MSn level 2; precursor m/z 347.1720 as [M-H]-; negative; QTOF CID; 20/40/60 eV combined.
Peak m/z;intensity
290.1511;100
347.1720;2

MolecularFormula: C17H24N4O4. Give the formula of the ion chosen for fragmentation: C17H23N4O4-. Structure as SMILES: CNC(=O)NC(=O)CNc1cccc(C(=O)N2CCC(CO)CC2)c1.
